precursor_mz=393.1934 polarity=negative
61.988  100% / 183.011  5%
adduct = [M-H]-
formula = C22H26N4O3
instrument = Orbitrap ID-X
collision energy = NCE 60%
